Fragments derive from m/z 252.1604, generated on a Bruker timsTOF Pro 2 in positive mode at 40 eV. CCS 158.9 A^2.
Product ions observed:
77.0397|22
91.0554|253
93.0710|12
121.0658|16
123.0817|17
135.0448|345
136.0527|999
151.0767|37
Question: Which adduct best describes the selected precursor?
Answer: [M+H]+
Question: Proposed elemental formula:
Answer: C14H21NO3
Question: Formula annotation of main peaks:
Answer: 151.0767 C9H11O2+, 136.0527 C8H8O2+, 135.0448 C8H7O2+, 91.0554 C7H7+
Question: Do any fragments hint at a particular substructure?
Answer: 91.0554 = benzyl/tropylium, 77.0397 = phenyl
Question: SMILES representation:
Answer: c1ccc(CNC2CCOCC2)c(OC)c1OC
Question: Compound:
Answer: N-[(2,3-dimethoxyphenyl)methyl]oxan-4-amine
